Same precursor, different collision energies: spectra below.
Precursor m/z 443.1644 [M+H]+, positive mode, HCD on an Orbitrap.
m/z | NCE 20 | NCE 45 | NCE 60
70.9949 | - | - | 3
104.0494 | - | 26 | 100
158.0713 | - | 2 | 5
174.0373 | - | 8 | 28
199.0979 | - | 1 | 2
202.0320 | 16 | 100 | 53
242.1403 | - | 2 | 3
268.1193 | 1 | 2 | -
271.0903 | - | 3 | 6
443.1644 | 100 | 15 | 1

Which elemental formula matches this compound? C24H22N6OS. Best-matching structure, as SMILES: Cc1nc(-c2ccccc2)sc1C(=O)N1CCN(c2ccc(-c3ccncc3)nn2)CC1.
